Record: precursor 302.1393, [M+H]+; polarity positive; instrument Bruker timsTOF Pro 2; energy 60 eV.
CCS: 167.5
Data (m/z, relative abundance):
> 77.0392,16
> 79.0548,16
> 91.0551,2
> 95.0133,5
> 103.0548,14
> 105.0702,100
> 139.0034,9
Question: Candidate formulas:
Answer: C9H21ClFN5O3 (+1.1 ppm), C17H19NO4 (+2.0 ppm), C12H20ClN5O2 (+4.9 ppm), C14H23NO4S (-9.2 ppm); 32 CHNOPSFCl formulas within 10 ppm
Question: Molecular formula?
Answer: C17H19NO4
Question: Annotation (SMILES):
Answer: C(=O)(O)c1ccc(C(=O)N(C)C(C)Cc2ccc(C)cc2)o1
Question: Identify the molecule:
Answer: 5-{methyl[1-(4-methylphenyl)propan-2-yl]carbamoyl}furan-2-carboxylic acid
